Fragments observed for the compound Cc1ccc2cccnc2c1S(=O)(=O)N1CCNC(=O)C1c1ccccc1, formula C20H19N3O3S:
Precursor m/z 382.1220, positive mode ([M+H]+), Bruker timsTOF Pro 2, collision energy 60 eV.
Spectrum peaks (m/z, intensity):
104.050 : 19% = C7H6N+, 130.066 : 26% = C9H8N+, 142.066 : 26% = C10H8N+, 147.092 : 86% = C9H11N2+, 160.022 : 100% = C9H6NS+, 162.038 : 21% = C9H8NS+, 188.017 : 63% = C10H6NOS+, 190.032 : 18% = C10H8NOS+
